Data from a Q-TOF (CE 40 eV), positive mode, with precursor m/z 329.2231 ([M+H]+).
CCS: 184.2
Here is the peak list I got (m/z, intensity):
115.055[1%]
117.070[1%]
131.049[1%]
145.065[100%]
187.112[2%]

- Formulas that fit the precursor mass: C12H30ClFN6O (+1.4 ppm), C20H28N2O2 (+2.3 ppm), C10H29FN8OS (-3.3 ppm), C15H26F2N6 (-8.8 ppm), C17H29F5 (-9.5 ppm); 20 CHNOPSFCl formulas within 10 ppm
- What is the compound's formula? C20H28N2O2
- Annotate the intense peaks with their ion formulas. 145.065 C10H9O+
- Detected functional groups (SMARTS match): amide; tertiary amine; benzene ring; piperidine; furan
- Molecular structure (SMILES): c1cccc2oc(CCCC)c(CN3CCC(NC(C)=O)CC3)c12
